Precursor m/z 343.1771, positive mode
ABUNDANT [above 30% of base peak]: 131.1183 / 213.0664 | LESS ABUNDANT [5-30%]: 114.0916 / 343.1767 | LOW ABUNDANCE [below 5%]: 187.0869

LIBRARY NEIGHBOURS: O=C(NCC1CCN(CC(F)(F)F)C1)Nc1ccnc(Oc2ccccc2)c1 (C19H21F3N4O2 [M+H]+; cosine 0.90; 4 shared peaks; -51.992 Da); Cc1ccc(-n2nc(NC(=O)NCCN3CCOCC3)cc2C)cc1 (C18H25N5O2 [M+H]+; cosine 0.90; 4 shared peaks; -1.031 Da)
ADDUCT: [M+H]+
NEUTRAL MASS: 342.1692
CANDIDATE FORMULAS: C9H24FN8O3P (+1.5 ppm), C18H22N4O3 (+1.8 ppm), C13H28F2N4S2 (-7.4 ppm), C13H20F2N8O (-8.7 ppm), C16H21F3N4O (+9.0 ppm); 48 CHNOPSFCl formulas within 10 ppm
FORMULA: C18H22N4O3
FRAGMENTS: 213.0664 C12H9N2O2+, 187.0869 C11H11N2O+, 131.1183 C6H15N2O+, 114.0916 C6H12NO+
SMILES: C(C)(C)C(=O)NCCNC(=O)Nc1ccnc(Oc2ccccc2)c1
INSTRUMENT: Bruker timsTOF Pro 2
COLLISION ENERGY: 20 eV
CCS: 185.1
